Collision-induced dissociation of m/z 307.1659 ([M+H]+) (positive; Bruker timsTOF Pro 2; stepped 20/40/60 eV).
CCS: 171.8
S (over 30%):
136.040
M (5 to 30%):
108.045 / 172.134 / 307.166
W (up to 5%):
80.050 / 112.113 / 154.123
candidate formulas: C16H28ClFS (+0.6 ppm), C16H22N2O4 (+2.2 ppm), C14H19FN6O (-5.9 ppm); 24 CHNOPSFCl formulas within 10 ppm
formula: C16H22N2O4
smiles: Cc1ccc(C(=O)OCC(=O)N2CCCCCCC2)c(=O)[nH]1
